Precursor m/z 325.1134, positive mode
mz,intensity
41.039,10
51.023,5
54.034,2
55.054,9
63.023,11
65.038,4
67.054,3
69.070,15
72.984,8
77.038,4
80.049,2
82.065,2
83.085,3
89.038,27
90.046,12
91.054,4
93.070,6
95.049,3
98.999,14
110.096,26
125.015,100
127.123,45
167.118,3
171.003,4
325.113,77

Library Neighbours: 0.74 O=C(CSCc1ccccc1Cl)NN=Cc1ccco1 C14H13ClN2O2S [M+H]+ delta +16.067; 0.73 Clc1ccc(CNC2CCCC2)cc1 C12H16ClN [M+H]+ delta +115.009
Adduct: [M+H]+
Candidate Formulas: C15H21N2O2PS (0.0 ppm), C9H20F3N2O5P (-0.2 ppm), C16H21ClN2OS (-0.6 ppm); 28 CHNOPSFCl formulas within 5 ppm
Formula: C16H21ClN2OS
Fragments: 127.123 C7H15N2+, 125.015 C7H6Cl+, 110.096 C7H12N+, 89.038 C7H5+, 69.070 C5H9+
Diagnostic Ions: 125.015 = chlorobenzyl
Smiles: O=C(CSCc1ccccc1Cl)NN=C1CCCCCC1
Instrument: Orbitrap ID-X, MSn scans merged into one pseudo-MS2
Collision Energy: merged NCE 20/30/40/60
